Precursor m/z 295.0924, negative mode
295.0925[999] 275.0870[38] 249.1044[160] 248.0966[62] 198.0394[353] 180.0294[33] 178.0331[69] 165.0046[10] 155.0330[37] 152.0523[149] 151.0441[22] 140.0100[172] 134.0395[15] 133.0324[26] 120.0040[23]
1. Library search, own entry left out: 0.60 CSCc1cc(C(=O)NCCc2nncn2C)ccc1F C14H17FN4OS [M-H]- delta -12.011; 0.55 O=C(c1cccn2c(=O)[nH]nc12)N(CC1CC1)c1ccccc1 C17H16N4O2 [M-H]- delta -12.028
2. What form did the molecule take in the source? [M-H]-
3. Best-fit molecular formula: C14H17FN2O2S
4. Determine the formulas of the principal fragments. 249.1044 C13H14FN2O2-; 198.0394 C9H9FNOS-; 140.0100 C7H5FS-
5. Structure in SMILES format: CSCc1cc(C(=O)NC2CC(=O)N(C)C2)ccc1F
6. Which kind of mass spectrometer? Bruker timsTOF Pro 2
7. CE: 20/40/60 eV combined
8. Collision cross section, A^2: 174.0
